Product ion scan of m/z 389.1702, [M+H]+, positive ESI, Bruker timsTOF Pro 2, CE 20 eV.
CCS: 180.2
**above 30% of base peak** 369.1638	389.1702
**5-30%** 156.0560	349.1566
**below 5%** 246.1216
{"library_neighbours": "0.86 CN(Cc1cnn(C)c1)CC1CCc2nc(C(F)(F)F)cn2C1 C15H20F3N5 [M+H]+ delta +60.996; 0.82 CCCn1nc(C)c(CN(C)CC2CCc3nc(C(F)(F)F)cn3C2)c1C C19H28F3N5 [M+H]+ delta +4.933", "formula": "C19H19F3N6", "smiles": "CN(Cc1cnc2ccc(C#N)cn12)CC1CCc2nc(C(F)(F)F)cn2C1"}
